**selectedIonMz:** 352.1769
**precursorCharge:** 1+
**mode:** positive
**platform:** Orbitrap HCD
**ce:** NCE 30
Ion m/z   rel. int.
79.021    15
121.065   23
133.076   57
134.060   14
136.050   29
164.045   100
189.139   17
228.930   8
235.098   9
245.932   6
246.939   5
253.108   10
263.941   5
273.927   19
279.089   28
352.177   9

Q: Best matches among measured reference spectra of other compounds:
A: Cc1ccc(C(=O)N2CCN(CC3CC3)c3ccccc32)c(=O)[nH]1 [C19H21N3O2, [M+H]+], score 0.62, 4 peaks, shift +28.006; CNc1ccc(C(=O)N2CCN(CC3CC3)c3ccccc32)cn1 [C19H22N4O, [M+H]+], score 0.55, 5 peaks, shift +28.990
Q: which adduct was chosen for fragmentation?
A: [M+H]+
Q: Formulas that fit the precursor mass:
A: C19H21N5O2 (+0.3 ppm), C11H23ClFN9O (-0.5 ppm), C13H27Cl2N7 (-2.5 ppm); 21 CHNOPSFCl formulas within 5 ppm
Q: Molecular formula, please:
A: C19H21N5O2
Q: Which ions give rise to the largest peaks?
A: 279.089 C15H11N4O2+; 253.108 C14H13N4O+; 235.098 C14H11N4+; 189.139 C12H17N2+; 134.060 C8H8NO+; 133.076 C8H9N2+; 121.065 C8H9O+
Q: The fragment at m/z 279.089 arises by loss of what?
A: C4H11N
Q: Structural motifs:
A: amide, benzene ring, pyridine, pyrazole
Q: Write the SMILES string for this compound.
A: c1cc(NC(=O)c2ccc3[nH]ncc3n2)c(C)cc1C(=O)NCC(C)C
